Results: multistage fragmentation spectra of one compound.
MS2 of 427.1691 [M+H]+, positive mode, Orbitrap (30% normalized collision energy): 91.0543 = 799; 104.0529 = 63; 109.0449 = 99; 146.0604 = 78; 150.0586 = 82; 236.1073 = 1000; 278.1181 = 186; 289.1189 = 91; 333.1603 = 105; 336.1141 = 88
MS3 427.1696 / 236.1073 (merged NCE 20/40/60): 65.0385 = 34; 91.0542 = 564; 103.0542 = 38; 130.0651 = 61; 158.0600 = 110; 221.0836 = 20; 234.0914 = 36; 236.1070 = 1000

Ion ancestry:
C23H27N2O4S+, minus C7H13NO3S gives C16H14NO+
Formula	C23H26N2O4S
Smiles	CSCCC(NC(=O)CCn1ccc2ccc(OCc3ccccc3)cc21)C(=O)O
